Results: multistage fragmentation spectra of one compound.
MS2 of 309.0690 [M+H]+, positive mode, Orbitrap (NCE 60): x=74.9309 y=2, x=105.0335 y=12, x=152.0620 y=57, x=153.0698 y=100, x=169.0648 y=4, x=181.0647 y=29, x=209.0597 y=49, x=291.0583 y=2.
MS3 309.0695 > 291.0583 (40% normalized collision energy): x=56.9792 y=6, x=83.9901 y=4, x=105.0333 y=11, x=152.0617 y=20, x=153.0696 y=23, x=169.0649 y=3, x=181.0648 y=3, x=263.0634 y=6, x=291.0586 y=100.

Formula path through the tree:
C17H13N2O2S+ -(H2O)-> C17H11N2OS+
{"formula": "C17H12N2O2S", "smiles": "O=C(Nc1nccs1)c1ccc(C(=O)c2ccccc2)cc1"}
